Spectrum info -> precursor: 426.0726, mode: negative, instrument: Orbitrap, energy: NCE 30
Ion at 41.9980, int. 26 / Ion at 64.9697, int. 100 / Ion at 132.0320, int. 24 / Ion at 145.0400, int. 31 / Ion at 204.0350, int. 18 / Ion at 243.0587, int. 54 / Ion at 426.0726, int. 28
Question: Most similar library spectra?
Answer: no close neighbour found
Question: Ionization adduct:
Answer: [M-H]-
Question: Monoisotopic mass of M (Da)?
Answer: 427.0802
Question: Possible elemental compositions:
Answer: C19H17F4N3S2 (-0.3 ppm), C21H15F2N3O3S (-0.8 ppm), C21H13ClF3N5 (-3.0 ppm), C13H19F5NO7P (-4.8 ppm); 127 CHNOPSFCl formulas within 5 ppm
Question: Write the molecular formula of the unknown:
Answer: C21H15F2N3O3S
Question: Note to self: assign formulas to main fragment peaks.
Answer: 145.0400 C8H5N2O-, 64.9697 HO2S-
Question: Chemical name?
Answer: 2-[3-(4-FLUOROPHENYL)-1,2,4-OXADIAZOL-5-YL]-N-[(4-FLUOROPHENYL)METHYL]BENZENE-1-SULFONAMIDE
Question: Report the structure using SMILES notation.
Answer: O=S(=O)(NCc1ccc(F)cc1)c1ccccc1-c1nc(-c2ccc(F)cc2)no1
